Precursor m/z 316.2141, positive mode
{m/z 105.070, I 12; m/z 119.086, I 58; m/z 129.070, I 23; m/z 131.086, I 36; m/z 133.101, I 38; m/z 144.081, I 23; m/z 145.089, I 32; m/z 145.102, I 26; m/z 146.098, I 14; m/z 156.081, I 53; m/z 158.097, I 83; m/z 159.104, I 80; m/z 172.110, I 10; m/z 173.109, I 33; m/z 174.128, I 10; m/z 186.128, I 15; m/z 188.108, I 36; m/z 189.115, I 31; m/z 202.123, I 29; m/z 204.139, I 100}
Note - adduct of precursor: [M+H]+. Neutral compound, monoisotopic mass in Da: 315.2059. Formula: C17H25N5O. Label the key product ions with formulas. 204.139 C13H18NO+; 159.104 C11H13N+; 158.097 C11H12N+. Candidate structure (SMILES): CCCn1nnnc1CN1CCOC(c2ccc(C)cc2C)C1. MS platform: Bruker timsTOF Pro 2. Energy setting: 40 eV. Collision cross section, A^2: 177.7.
